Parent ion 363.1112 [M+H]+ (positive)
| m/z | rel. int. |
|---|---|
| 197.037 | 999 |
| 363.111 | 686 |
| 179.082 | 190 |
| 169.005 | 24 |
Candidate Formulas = C18H19ClN2O4 (+1.6 ppm), C18H22Cl2F2O (+6.5 ppm), C9H18ClF3N8S (+6.5 ppm); 115 CHNOPSFCl formulas within 10 ppm
Formula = C18H19ClN2O4
Precursor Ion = C18H20ClN2O4+
Smiles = CCOC(=O)c1ccc(NCc2cc(Cl)c3c(c2)OCCCO3)nc1
Instrument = Bruker timsTOF Pro 2
Collision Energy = 20 eV
Ccs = 189.8
